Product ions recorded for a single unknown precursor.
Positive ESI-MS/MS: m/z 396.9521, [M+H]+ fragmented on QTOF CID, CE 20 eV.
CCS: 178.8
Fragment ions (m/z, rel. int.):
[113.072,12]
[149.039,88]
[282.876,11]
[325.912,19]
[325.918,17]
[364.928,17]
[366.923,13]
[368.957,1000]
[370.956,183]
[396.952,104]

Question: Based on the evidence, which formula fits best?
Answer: C11H13BrN2O5S2
Question: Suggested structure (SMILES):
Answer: O(C)C(=O)c1cc(Br)c(S(=O)(=O)N2CCNC(=O)C2C)s1
Question: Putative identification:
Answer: methyl 4-bromo-5-[(2-methyl-3-oxopiperazin-1-yl)sulfonyl]thiophene-2-carboxylate
